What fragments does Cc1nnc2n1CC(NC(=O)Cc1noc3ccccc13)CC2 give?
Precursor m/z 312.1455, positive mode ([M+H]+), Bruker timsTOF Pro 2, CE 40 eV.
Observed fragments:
97.064 13
110.072 14
132.045 12
134.072 11
136.088 74
153.114 13
179.093 100
